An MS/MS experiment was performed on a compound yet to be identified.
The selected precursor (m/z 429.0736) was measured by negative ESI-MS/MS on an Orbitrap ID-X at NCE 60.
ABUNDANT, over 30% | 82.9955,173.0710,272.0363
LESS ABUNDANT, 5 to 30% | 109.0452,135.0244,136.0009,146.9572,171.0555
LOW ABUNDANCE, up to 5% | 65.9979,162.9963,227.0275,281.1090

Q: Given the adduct [M-H]-, what is the neutral mass? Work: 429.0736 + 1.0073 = 430.0809 Da.
Accurate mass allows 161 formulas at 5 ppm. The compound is C21H19FN2O3S2 (-2.9 ppm, 13 rings plus double bonds).
Top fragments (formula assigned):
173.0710 C10H9N2O-, loss of C11H9FO2S2
171.0555 C10H7N2O-, loss of C11H11FO2S2
146.9572 C4H3O2S2-, loss of C17H15FN2O
109.0452 C7H6F-, loss of C14H12N2O3S2
82.9955 C4H3S-, loss of C17H15FN2O3S
Substructures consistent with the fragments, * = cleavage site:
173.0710 *C(=O)Nc1ccc2c(c1)N(*)CCC2
171.0555 *C(=O)Nc1ccc2c(c1)N(*)CCC2
146.9572 *S(=O)(=O)c1cccs1
109.0452 *Cc1ccc(F)cc1
In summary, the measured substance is s1cccc1S(=O)(=O)N1CCCc2ccc(NC(=O)Cc3ccc(F)cc3)cc21, of composition C21H19FN2O3S2.
